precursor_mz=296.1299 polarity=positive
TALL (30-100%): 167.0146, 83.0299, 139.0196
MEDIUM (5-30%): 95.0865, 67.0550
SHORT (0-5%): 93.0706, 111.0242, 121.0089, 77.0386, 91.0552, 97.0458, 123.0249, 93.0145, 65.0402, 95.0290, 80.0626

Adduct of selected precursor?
[M+H]+
Chemical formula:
C15H18FNO4
Determine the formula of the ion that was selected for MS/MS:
C15H19FNO4+
Assign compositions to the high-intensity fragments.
167.0146 C8H4FO3+; 139.0196 C7H4FO2+; 111.0242 C6H4FO+; 95.0865 C7H11+; 67.0550 C5H7+
What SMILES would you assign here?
O=C(O)c1ccc(C(=O)NCC2CCCCC2O)c(F)c1
Which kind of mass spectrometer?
Bruker timsTOF Pro 2
Energy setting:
60 eV
CCS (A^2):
169.3
